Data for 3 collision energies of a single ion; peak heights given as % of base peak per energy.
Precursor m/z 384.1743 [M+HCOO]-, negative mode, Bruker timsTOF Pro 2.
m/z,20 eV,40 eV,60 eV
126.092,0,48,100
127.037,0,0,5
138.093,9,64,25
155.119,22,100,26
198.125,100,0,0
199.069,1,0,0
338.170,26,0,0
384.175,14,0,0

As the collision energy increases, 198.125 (C9H16N3O2-) gives way to 126.092 (C7H12NO-) as the dominant ion.
1. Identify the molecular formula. C17H23F2N3O2
2. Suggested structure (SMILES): O=C(CCNC(=O)NCCc1cc(F)cc(F)c1)NC1CCCC1
3. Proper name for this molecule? N-cyclopentyl-3-({[2-(3,5-difluorophenyl)ethyl]carbamoyl}amino)propanamide
